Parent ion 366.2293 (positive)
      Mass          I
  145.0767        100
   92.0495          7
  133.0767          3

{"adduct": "[M+H]+", "formula": "C21H27N5O", "precursor_ion": "C21H28N5O+", "smiles": "Cc1ccc2ncc(CN3CCC(Oc4ccnc(CN(C)C)c4)C3)n2c1", "instrument": "Bruker timsTOF Pro 2", "collision_energy": "60 eV", "ccs": "180.6"}
